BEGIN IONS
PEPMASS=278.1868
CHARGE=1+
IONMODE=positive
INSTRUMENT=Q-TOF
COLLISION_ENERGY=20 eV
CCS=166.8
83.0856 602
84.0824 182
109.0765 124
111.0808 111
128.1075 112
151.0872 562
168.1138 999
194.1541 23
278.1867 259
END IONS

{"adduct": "[M+H]+", "formula": "C15H23N3O2", "name": "N-[1-(5-methyl-1,2,4-oxadiazol-3-yl)cyclopentyl]cyclohexanecarboxamide", "smiles": "Cc1nc(C2(NC(=O)C3CCCCC3)CCCC2)no1"}
